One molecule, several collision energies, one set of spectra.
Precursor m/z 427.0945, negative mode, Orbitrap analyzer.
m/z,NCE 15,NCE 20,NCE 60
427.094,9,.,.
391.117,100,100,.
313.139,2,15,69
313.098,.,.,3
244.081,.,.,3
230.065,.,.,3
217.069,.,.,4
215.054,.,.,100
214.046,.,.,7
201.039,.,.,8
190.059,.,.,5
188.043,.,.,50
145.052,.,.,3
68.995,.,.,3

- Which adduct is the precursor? [M+Cl]-
- Which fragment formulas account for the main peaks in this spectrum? 391.117 C14H18F3N6O2S-, 313.139 C13H16F3N6-
- Which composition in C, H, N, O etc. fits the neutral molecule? C14H19F3N6O2S
- SMILES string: Cc1c(NCC2CCCN2S(C)(=O)=O)nn2c(C(F)(F)F)nnc2c1C
